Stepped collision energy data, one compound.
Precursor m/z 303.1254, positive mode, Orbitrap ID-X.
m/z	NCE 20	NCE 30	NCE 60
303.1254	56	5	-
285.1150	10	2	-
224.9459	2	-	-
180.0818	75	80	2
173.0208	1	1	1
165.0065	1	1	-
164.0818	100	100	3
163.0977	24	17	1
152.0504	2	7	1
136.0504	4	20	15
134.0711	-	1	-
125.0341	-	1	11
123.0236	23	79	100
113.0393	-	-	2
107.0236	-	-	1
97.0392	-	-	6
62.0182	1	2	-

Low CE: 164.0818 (C8H10N3O+) most intense. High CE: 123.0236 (C7H4FO+) most intense.
Which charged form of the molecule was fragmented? [M+H]+
Which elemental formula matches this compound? C15H15FN4O2
Deduced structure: O=C(NCCCNC(=O)c1ccccc1F)c1cnccn1
